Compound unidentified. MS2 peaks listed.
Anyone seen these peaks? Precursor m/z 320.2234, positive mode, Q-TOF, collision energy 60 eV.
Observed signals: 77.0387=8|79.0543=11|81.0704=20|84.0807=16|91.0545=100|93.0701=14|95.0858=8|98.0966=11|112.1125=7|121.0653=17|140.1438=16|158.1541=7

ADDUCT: [M+H]+
PRECURSOR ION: C19H30NO3+
FRAGMENTS: 121.0653 C8H9O+; 91.0545 C7H7+; 81.0704 C6H9+
DIAGNOSTIC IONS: 84.0807 = tetrahydropyridinium (piperidine type); 77.0387 = phenyl
FORMULA: C19H29NO3
RDBE: 6
SMILES: C1CCN(C(=O)CCOc2cccc(C)c2)CC1(CO)C(C)C
NAME: 1-[3-(hydroxymethyl)-3-(propan-2-yl)piperidin-1-yl]-3-(3-methylphenoxy)propan-1-one
